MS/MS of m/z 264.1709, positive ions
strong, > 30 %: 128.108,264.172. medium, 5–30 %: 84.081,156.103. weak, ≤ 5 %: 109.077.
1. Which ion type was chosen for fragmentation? [M+H]+
2. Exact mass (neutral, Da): 263.1634
3. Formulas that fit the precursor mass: C14H21N3O2 (+0.9 ppm), C11H22FN3O3 (-3.4 ppm), C9H22ClN7 (+4.2 ppm), C12H26NO3P (-5.3 ppm), C7H18FN9O (+6.8 ppm); 7 CHNOPSFCl formulas within 10 ppm
4. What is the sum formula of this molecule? C14H21N3O2
5. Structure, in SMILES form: C(CO)CN1CCCC1C(=O)Nc1cccc(C)n1
6. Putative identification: (2S)-1-(3-hydroxypropyl)-N-(6-methylpyridin-2-yl)pyrrolidine-2-carboxamide
7. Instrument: Bruker timsTOF Pro 2
8. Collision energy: 20 eV
9. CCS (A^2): 161.0
